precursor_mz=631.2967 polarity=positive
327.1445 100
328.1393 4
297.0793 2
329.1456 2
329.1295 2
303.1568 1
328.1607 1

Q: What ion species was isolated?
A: [2M+Na]+
Q: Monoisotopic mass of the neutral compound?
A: 304.1535
Q: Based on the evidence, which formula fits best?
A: C15H20N4O3
Q: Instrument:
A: Bruker timsTOF Pro 2
Q: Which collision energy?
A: 20 eV
Q: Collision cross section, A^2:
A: 236.0
